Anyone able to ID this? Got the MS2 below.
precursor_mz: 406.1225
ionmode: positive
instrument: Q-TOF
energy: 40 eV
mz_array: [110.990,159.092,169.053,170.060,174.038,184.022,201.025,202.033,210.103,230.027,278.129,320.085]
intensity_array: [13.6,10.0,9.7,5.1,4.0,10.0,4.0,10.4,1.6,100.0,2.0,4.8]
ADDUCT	[M+H]+
NEUTRAL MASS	405.1147
PRECURSOR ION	C22H20N3O3S+
FRAGMENTS	230.027 C12H8NO2S+; 202.033 C11H8NOS+; 184.022 C11H6NS+; 159.092 C10H11N2+; 110.990 C5H3OS+
FORMULA	C22H19N3O3S
RDBE	15
GROUPS	amide, lactam, benzene ring, thiophene
SMILES	O=C(Nc1ccccc1N1CCCC1=O)c1cccc(NC(=O)c2cccs2)c1
